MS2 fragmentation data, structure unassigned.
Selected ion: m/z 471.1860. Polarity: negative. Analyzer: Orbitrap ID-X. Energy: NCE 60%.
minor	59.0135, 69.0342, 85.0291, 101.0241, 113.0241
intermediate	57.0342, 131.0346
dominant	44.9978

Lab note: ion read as [M+HCOO]-, so M = 471.1860 - 44.9982 = 426.1878 Da.
The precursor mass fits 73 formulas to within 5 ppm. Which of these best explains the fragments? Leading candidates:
C20H25F3N4O3 -0.2 ppm, 100%
C18H27F5N4S +0.3 ppm, 100%
C18H22N10O3 +0.4 ppm, 100%
C21H30O9 -2.8 ppm, 100%
Result: C21H30O9 (-2.8 ppm, RDBE 7). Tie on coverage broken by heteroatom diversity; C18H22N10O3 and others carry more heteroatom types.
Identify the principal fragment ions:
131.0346 C5H7O4-, loss of C17H24O7
85.0291 C4H5O2-, loss of C18H26O9
57.0342 C3H5O-, loss of C19H26O10
44.9978 CHO2-, loss of C21H30O9
The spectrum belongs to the C21H30O9 compound C=C(C(=O)OC1CC2(C)C(O)CCC(C=O)C2C(O)C1C(=C)C(=O)OC)C(O)CO.
What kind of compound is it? Prenol lipids / Sesquiterpenoids
